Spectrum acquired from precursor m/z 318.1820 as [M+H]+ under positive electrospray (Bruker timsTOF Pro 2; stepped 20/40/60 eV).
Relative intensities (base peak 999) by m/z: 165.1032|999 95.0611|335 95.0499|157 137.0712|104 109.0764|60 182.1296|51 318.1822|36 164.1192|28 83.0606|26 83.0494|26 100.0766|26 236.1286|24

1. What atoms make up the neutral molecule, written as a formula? C17H23N3O3
2. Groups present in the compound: amide, furan, pyrazole
3. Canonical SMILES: Cc1ccc(CCC(=O)NC2CCCOC2c2cnn(C)c2)o1
